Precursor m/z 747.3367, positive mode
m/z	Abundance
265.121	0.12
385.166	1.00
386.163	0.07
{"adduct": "[2M+Na]+", "neutral_mass": "362.1743", "formula": "C21H22N4O2", "smiles": "O=C(c1ccccc1)N1CCN(CCc2nc3ccccc3c(=O)[nH]2)CC1", "name": "2-[2-(4-benzoylpiperazin-1-yl)ethyl]-3,4-dihydroquinazolin-4-one", "instrument": "Bruker timsTOF Pro 2", "collision_energy": "20/40/60 eV combined", "ccs": "264.1"}
